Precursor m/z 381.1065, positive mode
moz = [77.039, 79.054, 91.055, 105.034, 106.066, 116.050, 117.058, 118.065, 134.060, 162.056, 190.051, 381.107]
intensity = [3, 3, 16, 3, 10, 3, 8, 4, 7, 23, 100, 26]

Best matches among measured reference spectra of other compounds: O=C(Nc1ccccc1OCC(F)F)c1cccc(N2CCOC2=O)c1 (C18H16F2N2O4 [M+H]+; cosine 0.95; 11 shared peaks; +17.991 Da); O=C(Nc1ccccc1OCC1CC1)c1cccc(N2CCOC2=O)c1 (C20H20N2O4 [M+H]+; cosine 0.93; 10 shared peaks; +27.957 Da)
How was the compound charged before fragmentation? [M+H]+
neutral_monoisotopic_mass: 380.0984
From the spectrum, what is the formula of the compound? C18H15F3N2O4
Best-matching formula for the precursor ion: C18H16F3N2O4+
Note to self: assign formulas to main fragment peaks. 162.056 C9H8NO2+; 117.058 C8H7N+; 106.066 C7H8N+
Diagnostic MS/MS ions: 105.034 = benzoyl, 77.039 = phenyl
Which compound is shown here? N-[2-(2,2-difluoroethoxy)-4-fluorophenyl]-3-(2-oxo-1,3-oxazolidin-3-yl)benzamide
Structure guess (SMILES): O=C(Nc1ccc(F)cc1OCC(F)F)c1cccc(N2CCOC2=O)c1
MS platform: Bruker timsTOF Pro 2
Collision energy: stepped 20/40/60 eV
Collision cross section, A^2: 184.0
